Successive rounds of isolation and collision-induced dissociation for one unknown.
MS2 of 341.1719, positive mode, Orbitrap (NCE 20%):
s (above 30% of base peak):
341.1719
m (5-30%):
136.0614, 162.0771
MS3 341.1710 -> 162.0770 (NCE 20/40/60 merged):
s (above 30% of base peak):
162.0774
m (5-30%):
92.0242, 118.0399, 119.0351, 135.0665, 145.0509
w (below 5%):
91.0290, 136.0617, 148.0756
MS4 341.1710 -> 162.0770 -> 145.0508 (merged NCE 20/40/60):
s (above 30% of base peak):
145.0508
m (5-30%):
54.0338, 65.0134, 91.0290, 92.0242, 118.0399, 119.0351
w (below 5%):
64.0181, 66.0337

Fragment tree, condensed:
C17H21N6O2+ -(C10H13NO2)-> C7H8N5+ -(H3N)-> C7H5N4+
1. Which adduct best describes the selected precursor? [M+H]+
2. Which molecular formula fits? C17H20N6O2
3. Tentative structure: COc1c(C)ccc(NC(=O)C(C)n2cnc3c(N)ncnc32)c1C
